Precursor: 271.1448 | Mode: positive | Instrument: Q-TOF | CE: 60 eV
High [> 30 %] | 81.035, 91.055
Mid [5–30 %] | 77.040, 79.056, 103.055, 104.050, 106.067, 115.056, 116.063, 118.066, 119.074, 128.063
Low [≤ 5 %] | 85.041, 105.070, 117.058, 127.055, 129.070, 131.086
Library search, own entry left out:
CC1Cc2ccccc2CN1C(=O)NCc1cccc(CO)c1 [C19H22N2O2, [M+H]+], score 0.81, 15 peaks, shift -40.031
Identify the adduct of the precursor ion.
[M+H]+
Formula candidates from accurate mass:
C9H18N8S (0.0 ppm), C16H18N2O2 (+2.6 ppm), C13H22ClF3 (+4.9 ppm), C8H23ClN6S (-6.7 ppm), C11H24FO4P (-7.8 ppm); 19 CHNOPSFCl formulas within 10 ppm
What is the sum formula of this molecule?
C16H18N2O2
Main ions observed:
118.066 C8H8N+; 91.055 C7H7+; 81.035 C5H5O+
Putative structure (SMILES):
c1ccccc1C1(CNC(=O)NCc2ccco2)CC1
